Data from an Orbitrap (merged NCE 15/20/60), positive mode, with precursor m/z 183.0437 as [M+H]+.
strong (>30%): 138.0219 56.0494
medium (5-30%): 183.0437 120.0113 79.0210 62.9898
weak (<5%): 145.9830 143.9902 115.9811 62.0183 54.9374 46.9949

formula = C4H10N2O4S
smiles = O=S(=O)(O)CCNCC(N)=O
